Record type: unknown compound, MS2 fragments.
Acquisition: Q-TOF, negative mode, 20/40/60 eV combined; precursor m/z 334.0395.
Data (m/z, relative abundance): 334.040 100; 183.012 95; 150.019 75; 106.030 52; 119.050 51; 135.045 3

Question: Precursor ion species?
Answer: [M-H]-
Question: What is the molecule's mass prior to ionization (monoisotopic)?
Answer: 335.0464
Question: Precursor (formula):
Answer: C15H12NO6S-
Question: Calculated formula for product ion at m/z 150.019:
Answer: C7H4NO3-
Question: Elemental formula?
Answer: C15H13NO6S
Question: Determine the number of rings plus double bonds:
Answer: 10
Question: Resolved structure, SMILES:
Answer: O=C(O)c1ccc(NS(=O)(=O)c2ccc3c(c2)COC3)c(O)c1
Question: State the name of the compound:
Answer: 4-(1,3-dihydro-2-benzofuran-5-sulfonamido)-3-hydroxybenzoic acid
